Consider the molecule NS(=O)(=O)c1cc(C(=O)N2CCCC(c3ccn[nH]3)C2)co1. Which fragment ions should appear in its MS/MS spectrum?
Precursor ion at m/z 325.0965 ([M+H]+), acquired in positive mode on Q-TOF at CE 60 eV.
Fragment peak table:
79.981 | 4 H2NO2S+; 80.050 | 2 C5H6N+; 81.046 | 13 C4H5N2+; 82.029 | 11 C4H4NO+;
83.013 | 21; 94.005 | 2; 95.013 | 9 C5H3O2+; 95.062 | 3 C5H7N2+;
107.061 | 3 C6H7N2+; 121.076 | 3 C7H9N2+; 122.071 | 2 C6H8N3+; 123.092 | 3 C7H11N2+;
128.964 | 7 C4HO3S+; 133.078 | 2; 135.093 | 3 C8H11N2+; 150.103 | 3 C8H12N3+;
152.119 | 2 C8H14N3+; 156.959 | 22 C5HO4S+; 162.103 | 2 C9H12N3+; 173.986 | 100 C5H4NO4S+
Collision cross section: 178.2
